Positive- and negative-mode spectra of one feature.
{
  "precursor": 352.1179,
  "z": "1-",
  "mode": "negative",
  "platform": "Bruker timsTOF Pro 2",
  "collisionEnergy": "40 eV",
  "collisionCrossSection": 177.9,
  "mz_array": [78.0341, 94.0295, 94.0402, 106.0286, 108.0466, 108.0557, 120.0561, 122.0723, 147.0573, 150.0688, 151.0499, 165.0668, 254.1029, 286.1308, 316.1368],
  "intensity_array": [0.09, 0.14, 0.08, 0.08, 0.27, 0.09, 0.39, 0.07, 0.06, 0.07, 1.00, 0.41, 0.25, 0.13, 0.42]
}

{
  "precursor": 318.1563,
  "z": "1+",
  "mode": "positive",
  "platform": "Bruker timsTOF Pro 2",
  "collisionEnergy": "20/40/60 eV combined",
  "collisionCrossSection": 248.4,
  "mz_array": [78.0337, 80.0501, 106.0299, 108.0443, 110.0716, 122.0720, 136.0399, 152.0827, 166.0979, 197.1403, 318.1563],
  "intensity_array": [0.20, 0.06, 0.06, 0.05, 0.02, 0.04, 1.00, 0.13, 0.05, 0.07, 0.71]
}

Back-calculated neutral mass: 317.1485 from 352.1179 as [M+Cl]-, 317.1490 from 318.1563 as [M+H]+.
formula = C15H19N5O3
fragments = from the [M+Cl]- precursor, 165.0668 C8H9N2O2-; 151.0499 C7H7N2O2-; 120.0561 C6H6N3-; 108.0466 C6H6NO-; 94.0295 C5H4NO-
smiles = C1(CN(C)C(=O)c2cccnc2OC)OCCC1c1ncn[nH]1
